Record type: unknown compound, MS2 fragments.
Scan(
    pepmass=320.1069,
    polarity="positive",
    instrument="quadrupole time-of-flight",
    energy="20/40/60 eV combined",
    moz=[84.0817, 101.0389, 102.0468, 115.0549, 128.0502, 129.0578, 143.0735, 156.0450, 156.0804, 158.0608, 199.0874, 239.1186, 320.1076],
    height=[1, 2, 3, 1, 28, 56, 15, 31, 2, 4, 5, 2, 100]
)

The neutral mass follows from [M+H]+ as 320.1069 - 1.0073 = 319.0996 Da.
Elemental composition C15H17N3O3S (+1.8 ppm, RDBE 9), picked from 60 formulas within 10 ppm.
Fragments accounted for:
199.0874 C12H11N2O+, loss of C3H7NO2S
158.0608 C10H8NO+, loss of C5H10N2O2S
156.0450 C10H6NO+, loss of C5H12N2O2S
129.0578 C9H7N+, loss of C6H11N2O3S
128.0502 C9H6N+, loss of C6H12N2O3S
Solution: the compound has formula C15H17N3O3S and SMILES NS(=O)(=O)CC1CCN(C(=O)c2cncc3ccccc23)C1.
